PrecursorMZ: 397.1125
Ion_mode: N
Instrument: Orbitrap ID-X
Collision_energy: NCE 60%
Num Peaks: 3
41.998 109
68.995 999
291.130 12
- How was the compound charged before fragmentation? [M+Cl]-
- Formula: C14H20F6N2O2
- Molecule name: 2,2,2-trifluoro-N-({1,3,3-trimethyl-5-[(trifluoroacetyl)amino]cyclohexyl}methyl)acetamide
- Proposed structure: CC1(C)CC(NC(=O)C(F)(F)F)CC(C)(CNC(=O)C(F)(F)F)C1
